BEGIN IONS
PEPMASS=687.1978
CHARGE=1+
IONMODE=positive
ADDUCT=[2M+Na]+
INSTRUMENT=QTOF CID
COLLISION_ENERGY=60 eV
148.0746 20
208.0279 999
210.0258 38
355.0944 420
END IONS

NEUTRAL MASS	332.1040
FORMULA	C16H17ClN4O2
PRECURSOR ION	C32H34Cl2N8NaO4+
SMILES	Nc1nccnc1C(=O)NC1(Cc2ccc(Cl)cc2)CCOC1
